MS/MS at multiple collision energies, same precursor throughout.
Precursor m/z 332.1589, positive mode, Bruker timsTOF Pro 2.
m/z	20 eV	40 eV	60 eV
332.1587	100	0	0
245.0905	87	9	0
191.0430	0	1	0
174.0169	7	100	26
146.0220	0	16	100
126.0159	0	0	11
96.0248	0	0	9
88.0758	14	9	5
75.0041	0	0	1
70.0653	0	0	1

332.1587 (C15H21F3N3O2+) rules the low-energy spectrum, and 146.0220 (C6H3F3N+) rules the high-energy one.
Adduct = [M+H]+
Formula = C15H20F3N3O2
Smiles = CC(C)(CNC(=O)c1ccc(C(F)(F)F)nc1)N1CCOCC1
